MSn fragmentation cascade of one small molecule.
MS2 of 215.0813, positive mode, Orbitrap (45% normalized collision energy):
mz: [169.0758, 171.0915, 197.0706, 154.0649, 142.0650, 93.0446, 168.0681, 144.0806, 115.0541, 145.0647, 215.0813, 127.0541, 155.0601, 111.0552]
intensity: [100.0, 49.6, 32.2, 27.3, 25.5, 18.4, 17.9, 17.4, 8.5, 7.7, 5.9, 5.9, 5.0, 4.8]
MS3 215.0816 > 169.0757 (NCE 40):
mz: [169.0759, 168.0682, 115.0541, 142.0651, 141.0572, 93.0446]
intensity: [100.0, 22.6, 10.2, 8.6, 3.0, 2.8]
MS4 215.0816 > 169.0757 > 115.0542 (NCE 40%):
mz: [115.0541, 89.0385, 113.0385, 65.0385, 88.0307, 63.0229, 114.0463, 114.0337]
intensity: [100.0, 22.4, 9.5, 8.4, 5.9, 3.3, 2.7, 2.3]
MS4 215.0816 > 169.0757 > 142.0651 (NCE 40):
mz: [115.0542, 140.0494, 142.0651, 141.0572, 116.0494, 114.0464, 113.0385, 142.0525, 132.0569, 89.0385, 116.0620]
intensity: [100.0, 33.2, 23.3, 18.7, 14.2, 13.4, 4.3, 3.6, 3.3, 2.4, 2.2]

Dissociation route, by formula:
C12H11N2O2+ -(CH2O2)-> C11H9N2+ -(C2H2N2)-> C9H7+
C12H11N2O2+ -(CH2O2)-> C11H9N2+ -(CHN)-> C10H8N+
1. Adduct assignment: [M+H]+
2. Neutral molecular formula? C12H10N2O2
3. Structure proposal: c1cccc(-c2nccc(C(=O)O)c2N)c1
